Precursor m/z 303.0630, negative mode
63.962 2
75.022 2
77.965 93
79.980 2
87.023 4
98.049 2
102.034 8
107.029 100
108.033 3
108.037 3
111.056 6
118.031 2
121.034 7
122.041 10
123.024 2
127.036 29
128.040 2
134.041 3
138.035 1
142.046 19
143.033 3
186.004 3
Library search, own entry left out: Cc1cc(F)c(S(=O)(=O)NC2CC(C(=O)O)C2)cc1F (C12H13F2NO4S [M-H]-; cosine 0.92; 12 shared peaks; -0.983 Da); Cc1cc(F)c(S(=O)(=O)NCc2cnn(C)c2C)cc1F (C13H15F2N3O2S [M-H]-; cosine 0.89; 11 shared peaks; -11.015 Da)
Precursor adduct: [M-H]-
neutral_monoisotopic_mass: 304.0693
Formula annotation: C12H14F2N2O3S
Annotated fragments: 127.036 C7H5F2-; 107.029 C7H4F-; 77.965 NO2S-
Identify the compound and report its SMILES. Cc1cc(F)c(S(=O)(=O)NC2CC(=O)N(C)C2)cc1F
Compound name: 2,5-difluoro-4-methyl-N-(1-methyl-5-oxopyrrolidin-3-yl)benzene-1-sulfonamide
Instrument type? Bruker timsTOF Pro 2
CE: 60 eV
Collision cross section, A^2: 176.6
